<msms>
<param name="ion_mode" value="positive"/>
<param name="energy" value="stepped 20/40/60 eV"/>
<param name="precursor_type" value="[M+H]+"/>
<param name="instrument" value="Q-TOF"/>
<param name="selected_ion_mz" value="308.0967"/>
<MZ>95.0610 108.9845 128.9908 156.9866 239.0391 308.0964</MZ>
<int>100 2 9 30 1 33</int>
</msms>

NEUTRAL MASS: 307.0888
PRECURSOR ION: C15H16ClFN3O+
FRAGMENTS: 156.9866 C7H3ClFO+, 128.9908 C6H3ClF+
FORMULA: C15H15ClFN3O
RDBE: 9
GROUPS: amide; benzene ring; imidazole; aryl fluoride; aryl chloride
SMILES: Cn1ccnc1CN(C(=O)c1ccc(Cl)cc1F)C1CC1
NAME: 4-chloro-N-cyclopropyl-2-fluoro-N-[(1-methyl-1H-imidazol-2-yl)methyl]benzamide
